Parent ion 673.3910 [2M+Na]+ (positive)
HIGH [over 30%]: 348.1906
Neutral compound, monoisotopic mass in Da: 325.2002. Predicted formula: C16H27N3O4. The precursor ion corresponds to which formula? C32H54N6NaO8+. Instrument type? Bruker timsTOF Pro 2. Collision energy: 40 eV. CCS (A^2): 246.7.
